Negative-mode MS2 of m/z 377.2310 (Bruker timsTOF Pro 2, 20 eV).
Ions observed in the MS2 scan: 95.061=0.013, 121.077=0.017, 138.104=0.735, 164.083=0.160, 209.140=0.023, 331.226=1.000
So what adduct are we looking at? [M+HCOO]-
Precursor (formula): C18H29N6O3-
Formula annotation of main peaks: 331.226 C17H27N6O-, 164.083 C8H10N3O-, 138.104 C7H12N3-
So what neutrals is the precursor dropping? CH2O2 (formic acid from the adduct) to 331.226
Molecular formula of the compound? C17H28N6O
Best-matching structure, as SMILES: CCc1nn(C)c(CC)c1CNC(=O)NC(C)Cc1cc(C)[nH]n1
